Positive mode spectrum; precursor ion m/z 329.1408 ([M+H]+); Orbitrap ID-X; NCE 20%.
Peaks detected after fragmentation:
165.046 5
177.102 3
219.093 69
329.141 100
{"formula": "C17H17FN4O2", "fragments": "219.093 C12H12FN2O+, 165.046 C8H6FN2O+", "smiles": "c1(C)ccc(OCC2CCN(c3nc4ccc(F)cc4o3)C2)nn1"}
